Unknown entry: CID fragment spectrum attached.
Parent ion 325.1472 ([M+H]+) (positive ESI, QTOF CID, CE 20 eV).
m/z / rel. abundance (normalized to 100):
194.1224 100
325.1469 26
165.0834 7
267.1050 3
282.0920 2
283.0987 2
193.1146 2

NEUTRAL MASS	324.1386
PRECURSOR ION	C18H18FN4O+
FRAGMENTS	194.1224 C11H15FN2+, 165.0834 C9H10FN2+
FORMULA	C18H17FN4O
RDBE	12
GROUPS	amide, aniline nitrogen, nitrile, benzene ring, pyridine, aryl fluoride
SMILES	CCCN1CCN(C(=O)c2ccc(C#N)cn2)c2cc(F)ccc21
